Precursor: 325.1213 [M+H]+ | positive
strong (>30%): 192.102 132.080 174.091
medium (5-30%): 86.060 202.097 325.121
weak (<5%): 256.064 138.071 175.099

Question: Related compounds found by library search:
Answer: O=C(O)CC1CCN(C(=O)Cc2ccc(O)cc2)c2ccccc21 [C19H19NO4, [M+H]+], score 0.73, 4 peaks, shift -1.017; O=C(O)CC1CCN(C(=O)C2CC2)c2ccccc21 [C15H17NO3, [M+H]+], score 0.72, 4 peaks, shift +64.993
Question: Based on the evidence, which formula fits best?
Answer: C15H20N2O4S
Question: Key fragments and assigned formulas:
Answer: 174.091 C11H12NO+, 132.080 C9H10N+, 86.060 C4H8NO+
Question: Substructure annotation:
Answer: amide; sulfonamide; benzene ring; morpholine
Question: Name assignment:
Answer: 1-[5-METHYL-6-(MORPHOLINE-4-SULFONYL)-2,3-DIHYDRO-1H-INDOL-1-YL]ETHAN-1-ONE
Question: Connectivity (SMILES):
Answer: CC(=O)N1CCc2cc(C)c(S(=O)(=O)N3CCOCC3)cc21
Question: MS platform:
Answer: Orbitrap ID-X
Question: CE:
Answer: NCE 30
